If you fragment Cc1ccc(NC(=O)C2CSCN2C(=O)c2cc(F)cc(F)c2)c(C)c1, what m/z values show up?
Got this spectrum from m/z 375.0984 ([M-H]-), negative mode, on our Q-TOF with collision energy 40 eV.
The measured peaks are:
strong (over 30%) | 84.9758 [C3HOS-] 113.0215 [C6H3F2-] 120.0828 167.0185 182.0423 [C9H6F2NO-] 206.0644 [C11H12NOS-]
medium (5 to 30%) | 93.0150 [C6H2F-] 156.0270 [C7H4F2NO-] 172.9876 196.0216 [C9H4F2NO2-] 199.9985 [C8H4F2NOS-] 208.0216 [C10H4F2NO2-] 260.0888
weak (up to 5%) | 152.0310 [C8H4F2N-] 155.0296 329.1120 [C18H15F2N2O2-]
CCS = 186.5
